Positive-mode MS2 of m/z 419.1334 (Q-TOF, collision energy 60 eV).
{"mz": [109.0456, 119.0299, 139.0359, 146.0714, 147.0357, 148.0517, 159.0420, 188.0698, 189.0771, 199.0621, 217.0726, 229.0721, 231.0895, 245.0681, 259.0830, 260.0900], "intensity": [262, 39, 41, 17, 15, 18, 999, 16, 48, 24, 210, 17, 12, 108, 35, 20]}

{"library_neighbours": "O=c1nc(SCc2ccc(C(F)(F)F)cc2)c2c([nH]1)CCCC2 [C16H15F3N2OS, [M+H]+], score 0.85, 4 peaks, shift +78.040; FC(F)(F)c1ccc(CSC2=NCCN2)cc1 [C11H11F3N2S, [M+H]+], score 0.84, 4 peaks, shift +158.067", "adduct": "[M+H]+", "formula": "C20H17F3N4O3", "groups": "methoxy, benzene ring, pyrimidine, trifluoromethyl", "smiles": "COc1cc2c(cc1OC)n(Cc1cccc(C(F)(F)F)c1)c(=O)n1nc(C)nc21"}
